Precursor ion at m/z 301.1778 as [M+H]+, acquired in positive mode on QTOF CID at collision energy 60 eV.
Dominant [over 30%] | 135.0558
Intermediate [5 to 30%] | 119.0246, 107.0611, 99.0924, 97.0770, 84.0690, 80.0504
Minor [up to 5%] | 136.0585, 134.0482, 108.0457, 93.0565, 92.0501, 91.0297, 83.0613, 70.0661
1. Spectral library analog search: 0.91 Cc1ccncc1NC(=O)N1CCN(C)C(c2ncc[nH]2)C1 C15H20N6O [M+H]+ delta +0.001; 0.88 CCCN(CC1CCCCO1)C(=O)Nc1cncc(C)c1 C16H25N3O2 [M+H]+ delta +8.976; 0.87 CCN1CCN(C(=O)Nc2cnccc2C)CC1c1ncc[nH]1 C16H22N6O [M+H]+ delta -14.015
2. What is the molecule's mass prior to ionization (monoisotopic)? 300.1699
3. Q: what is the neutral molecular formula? C15H20N6O
4. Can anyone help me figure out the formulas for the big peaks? 135.0558 C7H7N2O+, 99.0924 C5H11N2+, 84.0690 C4H8N2+
5. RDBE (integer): 9
6. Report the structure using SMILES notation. Cc1cncc(NC(=O)N2CCN(C)C(c3ncc[nH]3)C2)c1
